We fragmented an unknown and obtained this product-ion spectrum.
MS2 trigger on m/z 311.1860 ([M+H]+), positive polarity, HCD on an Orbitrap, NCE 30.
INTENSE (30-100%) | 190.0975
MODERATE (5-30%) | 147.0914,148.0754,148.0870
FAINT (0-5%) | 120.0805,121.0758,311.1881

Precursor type [M+H]+; M(neutral) = 311.1860 - 1.0073 = 310.1787 Da.
Note: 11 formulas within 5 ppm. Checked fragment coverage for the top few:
C8H20F2N10O -0.8 ppm, 89%
C18H22N4O -2.1 ppm, 100%
C11H19FN10 +2.9 ppm, 16%
C10H24ClFN8 -3.0 ppm, 84%
Best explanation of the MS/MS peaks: C18H22N4O (-2.1 ppm, RDBE 10).
Reading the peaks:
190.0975 C10H12N3O+, loss of C8H11N
148.0870 C8H10N3+, loss of C10H13NO
148.0754 C9H10NO+, loss of C9H13N3
147.0914 C9H11N2+, loss of C9H12N2O
120.0805 C8H10N+, loss of C10H13N3O
With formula C18H22N4O, the structure that explains the spectrum is Cc1ccc(N(C)C(=O)N2CCN(c3ccccn3)CC2)cc1.
